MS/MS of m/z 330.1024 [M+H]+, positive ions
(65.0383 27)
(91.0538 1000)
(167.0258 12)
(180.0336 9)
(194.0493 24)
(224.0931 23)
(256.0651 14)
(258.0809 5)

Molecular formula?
C15H15N5O2S
Major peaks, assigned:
91.0538 C7H7+
From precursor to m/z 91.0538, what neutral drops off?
C8H9N5O2S
Are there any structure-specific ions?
91.0538 = benzyl/tropylium
Structural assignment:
CC(Sc1nc2c(N)ncnc2n1Cc1ccccc1)C(=O)O
MS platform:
Orbitrap ID-X
Which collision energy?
NCE 60
